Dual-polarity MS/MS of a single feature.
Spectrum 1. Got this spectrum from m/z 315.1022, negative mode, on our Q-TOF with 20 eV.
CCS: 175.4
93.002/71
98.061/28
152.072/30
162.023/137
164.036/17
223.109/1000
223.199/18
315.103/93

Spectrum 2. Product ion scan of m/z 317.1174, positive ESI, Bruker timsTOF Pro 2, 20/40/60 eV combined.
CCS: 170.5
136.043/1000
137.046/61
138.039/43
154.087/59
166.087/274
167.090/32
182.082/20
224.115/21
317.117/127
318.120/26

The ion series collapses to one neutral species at 316.1095 from 315.1022 as [M-H]-, 316.1101 from 317.1174 as [M+H]+.
Question: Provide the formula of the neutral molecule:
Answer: C13H20N2O5S
Question: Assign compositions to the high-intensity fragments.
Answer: from the [M+H]+ precursor, 166.087 C9H12NO2+; 154.087 C8H12NO2+; 136.043 C4H10NO2S+
Question: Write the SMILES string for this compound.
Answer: c1(OC)cc(NC(=O)CN(C)S(=O)(=O)CC)cc(OC)c1
